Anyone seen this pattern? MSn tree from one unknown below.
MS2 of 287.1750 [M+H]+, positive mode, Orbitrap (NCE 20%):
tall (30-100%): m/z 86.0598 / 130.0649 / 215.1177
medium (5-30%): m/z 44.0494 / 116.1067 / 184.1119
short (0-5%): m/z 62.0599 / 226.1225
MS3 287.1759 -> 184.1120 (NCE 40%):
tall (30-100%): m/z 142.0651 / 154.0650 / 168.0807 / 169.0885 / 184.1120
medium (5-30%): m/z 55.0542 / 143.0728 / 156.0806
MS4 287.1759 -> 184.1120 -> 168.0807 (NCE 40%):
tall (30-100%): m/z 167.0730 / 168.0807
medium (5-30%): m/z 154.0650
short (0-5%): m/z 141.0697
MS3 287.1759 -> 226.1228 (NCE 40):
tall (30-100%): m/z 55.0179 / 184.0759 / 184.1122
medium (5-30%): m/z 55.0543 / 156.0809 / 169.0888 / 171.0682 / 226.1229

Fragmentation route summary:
C17H23N2O2+ -(C2H7NO)-> C15H16NO+
Formula	C17H22N2O2
Smiles	C=C(C)COCCNC(=O)CCc1c[nH]c2ccccc12
